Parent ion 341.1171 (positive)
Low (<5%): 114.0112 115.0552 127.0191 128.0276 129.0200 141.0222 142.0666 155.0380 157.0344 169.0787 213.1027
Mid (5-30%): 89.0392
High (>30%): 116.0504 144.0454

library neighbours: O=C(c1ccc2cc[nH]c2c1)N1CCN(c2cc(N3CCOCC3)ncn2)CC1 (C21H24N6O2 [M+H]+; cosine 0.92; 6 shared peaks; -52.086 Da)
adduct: [M+H]+
formula: C18H17ClN4O
precursor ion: C18H18ClN4O+
smiles: O=C(c1ccc2cc[nH]c2c1)N1CCN(c2ccncc2Cl)CC1
name: 6-[4-(3-chloropyridin-4-yl)piperazine-1-carbonyl]-1H-indole
instrument: Bruker timsTOF Pro 2
collision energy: 60 eV
ccs: 184.6
